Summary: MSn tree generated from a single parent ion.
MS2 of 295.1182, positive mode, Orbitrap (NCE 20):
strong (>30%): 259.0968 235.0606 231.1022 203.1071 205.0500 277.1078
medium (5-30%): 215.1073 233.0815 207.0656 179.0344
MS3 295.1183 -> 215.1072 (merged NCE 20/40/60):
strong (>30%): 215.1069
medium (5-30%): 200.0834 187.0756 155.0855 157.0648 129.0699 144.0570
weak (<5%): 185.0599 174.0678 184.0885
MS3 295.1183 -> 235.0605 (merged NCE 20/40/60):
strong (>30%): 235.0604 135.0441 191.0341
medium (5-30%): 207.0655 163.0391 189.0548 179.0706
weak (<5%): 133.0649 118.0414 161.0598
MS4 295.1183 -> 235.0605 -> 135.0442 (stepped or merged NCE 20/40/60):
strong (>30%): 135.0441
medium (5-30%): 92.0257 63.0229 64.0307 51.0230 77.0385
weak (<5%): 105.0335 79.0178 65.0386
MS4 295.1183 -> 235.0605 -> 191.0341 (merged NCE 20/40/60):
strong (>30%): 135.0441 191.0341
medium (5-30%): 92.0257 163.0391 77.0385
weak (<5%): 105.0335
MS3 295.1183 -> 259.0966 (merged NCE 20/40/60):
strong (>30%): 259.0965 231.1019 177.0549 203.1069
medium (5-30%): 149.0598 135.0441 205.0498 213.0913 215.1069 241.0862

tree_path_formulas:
C15H19O6+ -(CH4O4)-> C14H15O2+
C15H19O6+ -(C3H8O)-> C12H11O5+ -(C4H4O3)-> C8H7O2+
C15H19O6+ -(C3H8O)-> C12H11O5+ -(C2H4O)-> C10H7O4+
C15H19O6+ -(H4O2)-> C15H15O4+
adduct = [M+H]+
formula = C15H18O6
smiles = COc1cc(O)c2c(=O)oc(CC(O)CC(C)O)cc2c1
name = 3-(2,4-dihydroxypentyl)-8-hydroxy-6-methoxyisochromen-1-one
